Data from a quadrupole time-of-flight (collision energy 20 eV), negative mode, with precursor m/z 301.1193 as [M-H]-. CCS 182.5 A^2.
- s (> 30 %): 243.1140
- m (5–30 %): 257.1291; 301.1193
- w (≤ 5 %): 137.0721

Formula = C16H18N2O4
Fragments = 257.1291 C15H17N2O2-, 243.1140 C14H15N2O2-
Rdbe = 9
Smiles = Cc1ccc(C(=O)NCc2cccc(OCC(=O)O)c2)n1C
